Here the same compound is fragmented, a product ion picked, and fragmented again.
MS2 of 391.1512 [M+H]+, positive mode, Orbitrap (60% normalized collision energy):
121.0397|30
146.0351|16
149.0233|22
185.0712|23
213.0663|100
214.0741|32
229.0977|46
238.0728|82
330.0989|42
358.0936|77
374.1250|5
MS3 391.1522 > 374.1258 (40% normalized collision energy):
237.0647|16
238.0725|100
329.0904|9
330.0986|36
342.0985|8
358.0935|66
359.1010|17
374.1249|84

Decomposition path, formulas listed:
C20H19N6O3+ -(H3N)-> C20H16N5O3+
formula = C20H18N6O3
class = Organoheterocyclic compounds > Diazines > Pyrimidines and pyrimidine derivatives
name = BAY 61-3606
smiles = COc1ccc(-c2cc3nccn3c(Nc3ncccc3C(N)=O)n2)cc1OC
